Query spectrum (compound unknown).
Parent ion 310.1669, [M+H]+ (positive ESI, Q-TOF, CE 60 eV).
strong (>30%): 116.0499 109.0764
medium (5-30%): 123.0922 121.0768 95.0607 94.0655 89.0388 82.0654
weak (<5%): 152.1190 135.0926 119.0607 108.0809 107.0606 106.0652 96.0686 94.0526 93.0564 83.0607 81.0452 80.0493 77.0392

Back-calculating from [M+H]+, 310.1669 - 1.0073 yields a neutral mass of 309.1596 Da.
Entry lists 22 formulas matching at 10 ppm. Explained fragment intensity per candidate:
C14H20FN5O2 -1.6 ppm, 99%
C17H19N5O +2.1 ppm, 99%
C15H24N3O2P -3.2 ppm, 99%
C16H24ClN3O -3.8 ppm, 99%
Result: C17H19N5O (+2.1 ppm, RDBE 11). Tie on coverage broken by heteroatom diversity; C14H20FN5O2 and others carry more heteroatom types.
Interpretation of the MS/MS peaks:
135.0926 C8H11N2+, loss of C9H9N3O
123.0922 C7H11N2+, loss of C10H9N3O
121.0768 C7H9N2+, loss of C10H11N3O
116.0499 C8H6N+, loss of C9H14N4O
109.0764 C6H9N2+, loss of C11H11N3O
95.0607 C5H7N2+, loss of C12H13N3O
94.0655 C6H8N+, loss of C11H12N4O
89.0388 C7H5+, loss of C10H15N5O
82.0654 C5H8N+, loss of C12H12N4O
All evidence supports C17H19N5O with the connectivity Cn1ncc2c1CCCN(C(=O)NCc1ccc(C#N)cc1)C2.
